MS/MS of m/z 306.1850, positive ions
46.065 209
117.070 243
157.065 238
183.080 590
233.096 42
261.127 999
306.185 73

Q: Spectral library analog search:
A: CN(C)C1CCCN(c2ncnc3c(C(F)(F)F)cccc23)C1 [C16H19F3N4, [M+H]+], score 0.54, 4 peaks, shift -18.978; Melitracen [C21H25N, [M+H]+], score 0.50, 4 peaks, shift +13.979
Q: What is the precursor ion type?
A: [M+H]+
Q: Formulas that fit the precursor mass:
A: C21H23NO (-0.8 ppm), C14H20FN7 (+4.3 ppm), C18H24FNO2 (-4.5 ppm); 9 CHNOPSFCl formulas within 5 ppm
Q: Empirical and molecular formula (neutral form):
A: C21H23NO
Q: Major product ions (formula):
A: 261.127 C19H17O+, 183.080 C13H11O+, 157.065 C11H9O+, 117.070 C9H9+, 46.065 C2H8N+
Q: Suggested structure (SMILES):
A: CN(C)C(CCOc1cccc2ccccc12)c1ccccc1
Q: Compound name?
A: Dapoxetine
Q: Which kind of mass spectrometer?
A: Orbitrap ID-X
Q: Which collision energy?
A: NCE 20%
